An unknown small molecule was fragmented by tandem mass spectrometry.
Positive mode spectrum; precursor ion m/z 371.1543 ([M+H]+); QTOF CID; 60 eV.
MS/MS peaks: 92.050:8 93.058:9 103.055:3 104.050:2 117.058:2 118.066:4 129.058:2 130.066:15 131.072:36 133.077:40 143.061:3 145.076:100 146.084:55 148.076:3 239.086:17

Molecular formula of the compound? C19H22N4O2S. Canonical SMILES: CCNS(=O)(=O)c1ccc2c(c1)N(Cc1cnc3c(C)cccn13)CC2.
